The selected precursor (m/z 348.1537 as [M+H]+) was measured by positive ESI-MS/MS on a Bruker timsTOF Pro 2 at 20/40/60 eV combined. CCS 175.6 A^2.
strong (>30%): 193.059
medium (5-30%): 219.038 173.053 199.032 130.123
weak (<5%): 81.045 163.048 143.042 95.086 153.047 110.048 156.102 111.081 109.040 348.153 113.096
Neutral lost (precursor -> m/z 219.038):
C7H15NO
From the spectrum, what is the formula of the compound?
C15H20F3N3O3
double_bond_equivalents:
6
Notes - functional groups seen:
urea, pyridine, trifluoromethyl
Candidate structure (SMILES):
O=C(NCCC1CCCCO1)Nc1cccn(CC(F)(F)F)c1=O
